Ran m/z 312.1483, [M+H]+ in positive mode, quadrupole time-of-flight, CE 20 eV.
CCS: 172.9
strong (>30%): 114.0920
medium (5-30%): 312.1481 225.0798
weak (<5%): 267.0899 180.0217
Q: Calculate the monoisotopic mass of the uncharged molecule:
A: 311.1401
Q: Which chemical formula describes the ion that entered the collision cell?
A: C15H23ClN3O2+
Q: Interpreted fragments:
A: 225.0798 C11H14ClN2O+; 114.0920 C6H12NO+
Q: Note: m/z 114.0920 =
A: C6H12NO+
Q: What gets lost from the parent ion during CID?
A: C4H9NO (morpholine) to 225.0798
Q: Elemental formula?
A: C15H22ClN3O2
Q: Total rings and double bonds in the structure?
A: 6
Q: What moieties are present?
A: amide, tertiary amine, aniline nitrogen, benzene ring, morpholine, aryl chloride
Q: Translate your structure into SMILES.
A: C(CN1CCOCC1)Nc1ccc(C(=O)N(C)C)cc1Cl
